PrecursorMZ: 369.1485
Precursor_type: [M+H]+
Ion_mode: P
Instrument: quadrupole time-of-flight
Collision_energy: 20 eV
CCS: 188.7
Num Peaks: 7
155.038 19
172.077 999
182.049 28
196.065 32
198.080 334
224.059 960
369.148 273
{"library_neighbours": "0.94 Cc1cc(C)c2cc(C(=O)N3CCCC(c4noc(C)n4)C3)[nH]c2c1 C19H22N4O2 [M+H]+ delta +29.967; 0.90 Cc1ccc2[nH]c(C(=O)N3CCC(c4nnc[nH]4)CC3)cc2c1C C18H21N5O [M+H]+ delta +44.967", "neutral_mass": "368.1404", "formula": "C20H21ClN4O", "precursor_ion": "C20H22ClN4O+", "fragments": "224.059 C10H11ClN3O+; 198.080 C9H13ClN3+; 196.065 C9H11ClN3+; 172.077 C11H10NO+", "groups": "amide; benzene ring; pyridine; indole; piperazine; aryl chloride", "smiles": "Cc1ccc2[nH]c(C(=O)N3CCN(c4ncccc4Cl)CC3)cc2c1C"}
